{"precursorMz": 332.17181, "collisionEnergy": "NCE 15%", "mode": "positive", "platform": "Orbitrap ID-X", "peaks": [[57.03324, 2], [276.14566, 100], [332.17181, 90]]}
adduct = [M+H]+
formula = C16H21N5O3
fragments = 276.14566 C13H18N5O2+
groups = amide; methoxy; pyridine; piperazine
smiles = CCc1nc(-c2ccc(N3CCN(C(=O)COC)CC3)nc2)no1
